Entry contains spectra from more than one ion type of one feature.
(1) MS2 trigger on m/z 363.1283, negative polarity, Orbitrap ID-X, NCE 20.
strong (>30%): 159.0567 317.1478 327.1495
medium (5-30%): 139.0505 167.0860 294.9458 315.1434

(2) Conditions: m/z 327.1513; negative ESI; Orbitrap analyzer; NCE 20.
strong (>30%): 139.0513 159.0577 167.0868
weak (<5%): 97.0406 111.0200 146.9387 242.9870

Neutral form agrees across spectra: 328.1589 from 363.1283 as [M+Cl]-; 328.1586 from 327.1513 as [M-H]-.
Formula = C19H21FN2O2
Fragments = from the [M+Cl]- precursor, 167.0860 C13H11-
Smiles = CC(NC(=O)C(c1ccccc1)c1ccccc1)C(=O)NCCF
